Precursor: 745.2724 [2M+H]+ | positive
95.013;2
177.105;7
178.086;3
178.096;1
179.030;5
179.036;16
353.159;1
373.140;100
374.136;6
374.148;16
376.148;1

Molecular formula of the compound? C19H20N2O6. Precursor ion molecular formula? C38H41N4O12+. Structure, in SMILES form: O=C(O)COc1cccc(C(=O)NC2CCN(C(=O)c3ccoc3)CC2)c1. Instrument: Bruker timsTOF Pro 2. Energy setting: 40 eV. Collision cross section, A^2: 260.3.
